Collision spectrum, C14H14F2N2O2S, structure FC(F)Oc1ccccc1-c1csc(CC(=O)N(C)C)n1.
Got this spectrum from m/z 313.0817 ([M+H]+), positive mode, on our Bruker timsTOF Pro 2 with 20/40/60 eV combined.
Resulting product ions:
293.076:100 273.070:41 313.083:27 200.012:15 202.033:13 72.046:13 228.013:10 149.007:10 172.023:9 150.014:8 240.030:6 184.041:5 128.050:3 248.019:3 169.053:3 156.045:3 181.013:3 121.012:2
